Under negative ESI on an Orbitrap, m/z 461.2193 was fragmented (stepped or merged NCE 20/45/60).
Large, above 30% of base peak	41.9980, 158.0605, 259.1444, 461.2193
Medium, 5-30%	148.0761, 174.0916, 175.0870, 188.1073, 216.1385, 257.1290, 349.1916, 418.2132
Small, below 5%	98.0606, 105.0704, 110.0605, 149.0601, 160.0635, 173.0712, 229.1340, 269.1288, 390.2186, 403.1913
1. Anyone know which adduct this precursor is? [M-H]-
2. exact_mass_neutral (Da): 462.2267
3. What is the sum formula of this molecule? C26H30N4O4
4. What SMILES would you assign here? Cc1cc(C)cc(C(=O)N2CCCC(C(=O)NCc3cccc(C4(C)NC(=O)NC4=O)c3)C2)c1
